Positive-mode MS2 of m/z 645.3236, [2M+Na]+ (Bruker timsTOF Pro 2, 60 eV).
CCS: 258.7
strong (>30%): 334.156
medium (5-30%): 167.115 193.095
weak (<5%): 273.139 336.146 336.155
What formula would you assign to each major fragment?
334.156 C15H25N3NaO2S+, 193.095 C8H14N2NaO2+, 167.115 C7H16N2NaO+
Write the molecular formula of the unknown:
C15H25N3O2S
Structure, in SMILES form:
CCc1ccc(CNC(=O)NC(C)C(=O)NC(C)CC)s1
